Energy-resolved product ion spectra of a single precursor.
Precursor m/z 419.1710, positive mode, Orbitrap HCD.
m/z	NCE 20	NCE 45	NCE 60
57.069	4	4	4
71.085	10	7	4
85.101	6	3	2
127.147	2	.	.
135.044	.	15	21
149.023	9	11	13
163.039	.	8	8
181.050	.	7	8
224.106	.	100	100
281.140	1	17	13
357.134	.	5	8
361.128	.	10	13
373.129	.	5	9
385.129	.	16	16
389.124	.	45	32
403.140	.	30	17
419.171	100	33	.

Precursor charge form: [M+H]+. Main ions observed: 403.140 C22H19N4O4+, 389.124 C21H17N4O4+, 385.129 C22H17N4O3+, 361.128 C20H17N4O3+, 149.023 C8H5O3+, 135.044 C8H7O2+. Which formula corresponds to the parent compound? C23H22N4O4. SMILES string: COc1cc(C(=O)Nc2ccc(-c3cn4ccc(C)nc4n3)cc2)cc(OC)c1OC.
